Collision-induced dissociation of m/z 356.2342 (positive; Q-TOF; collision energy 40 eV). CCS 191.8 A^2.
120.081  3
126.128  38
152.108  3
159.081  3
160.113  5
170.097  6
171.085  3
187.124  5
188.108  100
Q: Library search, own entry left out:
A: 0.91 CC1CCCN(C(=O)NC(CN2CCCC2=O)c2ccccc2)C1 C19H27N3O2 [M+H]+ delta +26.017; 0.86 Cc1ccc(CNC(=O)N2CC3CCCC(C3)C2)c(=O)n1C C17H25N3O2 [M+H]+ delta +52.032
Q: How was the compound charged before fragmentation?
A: [M+H]+
Q: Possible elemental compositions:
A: C14H29N9S (+0.7 ppm), C21H29N3O2 (+2.7 ppm), C15H31F2N3O4 (-3.8 ppm), C11H27F2N9O2 (+3.8 ppm), C13H33N5O4S (+4.5 ppm); 30 CHNOPSFCl formulas within 10 ppm
Q: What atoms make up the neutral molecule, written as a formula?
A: C21H29N3O2
Q: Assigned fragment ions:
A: 188.108 C12H14NO+, 170.097 C12H12N+, 126.128 C8H16N+
Q: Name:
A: N-[2-(2-oxopyrrolidin-1-yl)-1-phenylethyl]-7-azaspiro[3.5]nonane-7-carboxamide
Q: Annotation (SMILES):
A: O=C1CCCN1CC(NC(=O)N1CCC2(CCC2)CC1)c1ccccc1
